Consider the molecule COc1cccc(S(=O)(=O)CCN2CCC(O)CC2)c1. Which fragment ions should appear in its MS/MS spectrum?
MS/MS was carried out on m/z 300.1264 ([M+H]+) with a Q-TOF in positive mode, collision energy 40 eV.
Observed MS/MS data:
ion at 82.065, 9.4 | ion at 83.073, 17.9 | ion at 96.081, 25.7 | ion at 107.050, 12.6 | ion at 110.097, 38.3 | ion at 114.092, 100.0 | ion at 121.065, 8.7 | ion at 128.108, 28.8 | ion at 228.069, 22.6 | ion at 282.116, 10.4
Collision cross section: 169.4
